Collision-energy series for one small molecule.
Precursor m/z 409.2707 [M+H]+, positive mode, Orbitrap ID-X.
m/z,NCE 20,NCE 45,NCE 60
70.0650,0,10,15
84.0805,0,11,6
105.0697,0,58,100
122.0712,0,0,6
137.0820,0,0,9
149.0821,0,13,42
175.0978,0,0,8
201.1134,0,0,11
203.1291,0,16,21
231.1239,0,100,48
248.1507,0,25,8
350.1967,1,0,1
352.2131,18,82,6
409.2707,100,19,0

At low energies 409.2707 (C23H33N6O+) dominates the spectrum; 105.0697 (C8H9+) does so at high energies.
1. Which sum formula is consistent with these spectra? C23H32N6O
2. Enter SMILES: CC(NC(=O)C1CCN(c2cncnc2N2CCN(C)CC2)CC1)c1ccccc1
3. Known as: 1-[4-(4-methylpiperazin-1-yl)pyrimidin-5-yl]-N-(1-phenylethyl)piperidine-4-carboxamide
